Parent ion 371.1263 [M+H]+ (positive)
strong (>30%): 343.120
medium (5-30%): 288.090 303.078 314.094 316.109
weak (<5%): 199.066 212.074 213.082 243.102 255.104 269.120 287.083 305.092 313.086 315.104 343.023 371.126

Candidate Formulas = C17H15FN6O3 (+0.2 ppm), C19H27ClOS2 (-0.4 ppm), C14H20Cl2N8 (+0.6 ppm), C12H19ClN10S (-3.6 ppm); 59 CHNOPSFCl formulas within 5 ppm
Formula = C17H15FN6O3
Fragments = 303.078 C16H8FN6+
Smiles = Cn1nnc(-c2ccc(-c3ccc(N4CC(CO)OC4=O)cc3F)cn2)n1
Name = Tedizolid
Instrument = Orbitrap ID-X
Collision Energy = 30% (normalized)
